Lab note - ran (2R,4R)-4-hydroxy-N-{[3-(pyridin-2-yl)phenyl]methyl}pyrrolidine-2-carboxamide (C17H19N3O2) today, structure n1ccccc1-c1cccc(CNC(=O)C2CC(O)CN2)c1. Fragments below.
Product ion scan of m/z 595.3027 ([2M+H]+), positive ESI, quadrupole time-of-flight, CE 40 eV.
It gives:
ProductMz = 86.060 168.081 185.108 298.156
int = 0.062 0.072 0.318 1.000
